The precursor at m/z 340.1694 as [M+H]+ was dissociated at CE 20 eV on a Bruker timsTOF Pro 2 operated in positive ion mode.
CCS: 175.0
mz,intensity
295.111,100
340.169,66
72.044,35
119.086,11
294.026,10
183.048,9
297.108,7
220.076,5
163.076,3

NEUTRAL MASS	339.1617
FORMULA	C16H25N3O3S
FRAGMENTS	295.111 C14H19N2O3S+, 119.086 C9H11+, 72.044 C3H6NO+
NEUTRAL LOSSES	C2H7N (dimethylamine or ethylamine) to 295.111
SMILES	O=S(=O)(c1c(C)cc(C)cc1C)N1CCN(C(=O)N(C)C)CC1
